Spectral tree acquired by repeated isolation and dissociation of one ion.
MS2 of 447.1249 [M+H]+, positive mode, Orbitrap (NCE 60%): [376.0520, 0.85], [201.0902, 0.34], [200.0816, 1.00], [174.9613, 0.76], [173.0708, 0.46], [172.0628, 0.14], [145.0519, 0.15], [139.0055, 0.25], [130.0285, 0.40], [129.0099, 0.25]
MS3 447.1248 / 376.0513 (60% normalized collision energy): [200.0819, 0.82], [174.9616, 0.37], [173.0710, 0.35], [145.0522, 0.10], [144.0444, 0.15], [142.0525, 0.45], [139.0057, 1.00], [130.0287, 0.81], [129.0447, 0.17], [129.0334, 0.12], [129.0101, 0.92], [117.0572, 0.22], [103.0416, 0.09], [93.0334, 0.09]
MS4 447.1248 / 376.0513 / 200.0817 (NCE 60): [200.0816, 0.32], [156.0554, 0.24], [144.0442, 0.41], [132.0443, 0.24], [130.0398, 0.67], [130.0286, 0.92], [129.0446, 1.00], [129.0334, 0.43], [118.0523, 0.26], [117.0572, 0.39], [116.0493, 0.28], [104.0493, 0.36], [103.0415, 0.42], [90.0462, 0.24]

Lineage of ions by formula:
C21H24ClN4O3S+, minus C4H9N gives C17H15ClN3O3S+, minus C6H5ClO2S gives C11H10N3O+
Question: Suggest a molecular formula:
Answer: C21H23ClN4O3S
Question: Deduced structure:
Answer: c1cccc2c(CNS(=O)(=O)c3cccc(Cl)c3)nn(CCN3CCCC3)c(=O)c12
